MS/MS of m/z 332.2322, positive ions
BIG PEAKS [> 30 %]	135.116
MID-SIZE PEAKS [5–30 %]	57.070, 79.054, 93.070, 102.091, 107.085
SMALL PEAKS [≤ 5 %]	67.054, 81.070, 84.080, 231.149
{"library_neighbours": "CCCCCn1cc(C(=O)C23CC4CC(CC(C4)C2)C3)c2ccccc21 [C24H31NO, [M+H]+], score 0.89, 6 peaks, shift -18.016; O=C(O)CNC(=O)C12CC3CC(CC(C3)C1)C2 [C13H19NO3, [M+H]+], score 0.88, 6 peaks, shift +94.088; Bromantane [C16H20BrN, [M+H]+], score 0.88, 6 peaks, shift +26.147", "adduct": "[M+H]+", "neutral_mass": "331.2260", "formula": "C19H29N3O2", "fragments": "135.116 C10H15+; 107.085 C8H11+; 102.091 C5H12NO+; 93.070 C7H9+; 57.070 C4H9+", "smiles": "CC(C)(C)C(=O)NCCc1nc(C23CC4CC(CC(C4)C2)C3)no1", "instrument": "Orbitrap ID-X", "collision_energy": "NCE 60%"}
